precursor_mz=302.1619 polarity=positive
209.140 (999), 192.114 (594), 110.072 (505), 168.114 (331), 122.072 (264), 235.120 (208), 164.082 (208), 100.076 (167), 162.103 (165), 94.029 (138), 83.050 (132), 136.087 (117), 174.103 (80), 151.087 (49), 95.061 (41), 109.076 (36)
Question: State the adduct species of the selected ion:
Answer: [M+H]+
Question: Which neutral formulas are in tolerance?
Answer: C10H22F3N5S (-0.6 ppm), C15H19N5O2 (+2.5 ppm), C11H24FNO7 (+3.1 ppm), C14H24ClN3O2 (-3.6 ppm), C12H23ClF3N3 (+4.5 ppm); 22 CHNOPSFCl formulas within 10 ppm
Question: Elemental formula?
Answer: C15H19N5O2
Question: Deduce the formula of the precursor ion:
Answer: C15H20N5O2+
Question: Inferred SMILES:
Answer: c1c[nH]c(C(=O)NC2CCOCC2Nc2ccnc(C)n2)c1
Question: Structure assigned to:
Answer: N-[(3S,4S)-3-[(2-methylpyrimidin-4-yl)amino]oxan-4-yl]-1H-pyrrole-2-carboxamide
Question: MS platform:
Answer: Bruker timsTOF Pro 2
Question: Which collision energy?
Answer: 40 eV
Question: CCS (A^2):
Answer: 175.7
